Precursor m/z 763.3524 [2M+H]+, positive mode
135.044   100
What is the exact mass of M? 381.1722. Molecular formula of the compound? C18H27N3O4S. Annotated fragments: 135.044 C8H7O2+. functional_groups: amide; methoxy; sulfonamide; benzene ring; piperidine; piperazine. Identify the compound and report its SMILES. COc1ccc(C(=O)N2CCN(S(=O)(=O)N3CCC(C)CC3)CC2)cc1. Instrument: Bruker timsTOF Pro 2. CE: 60 eV. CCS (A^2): 285.5.
